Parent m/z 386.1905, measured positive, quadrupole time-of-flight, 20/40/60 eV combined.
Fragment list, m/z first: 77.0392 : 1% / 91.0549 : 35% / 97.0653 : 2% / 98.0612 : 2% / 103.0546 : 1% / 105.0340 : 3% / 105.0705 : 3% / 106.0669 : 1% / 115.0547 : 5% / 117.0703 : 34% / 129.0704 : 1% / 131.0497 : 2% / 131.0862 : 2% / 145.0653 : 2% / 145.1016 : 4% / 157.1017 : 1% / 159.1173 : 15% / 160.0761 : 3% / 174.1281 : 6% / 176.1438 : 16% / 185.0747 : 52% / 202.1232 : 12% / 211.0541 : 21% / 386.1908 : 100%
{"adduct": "[M+H]+", "formula": "C21H27N3O2S", "smiles": "CC1(C)CC(c2ccccc2)N(C(=O)Nc2ncc(C3CCOCC3)s2)C1"}
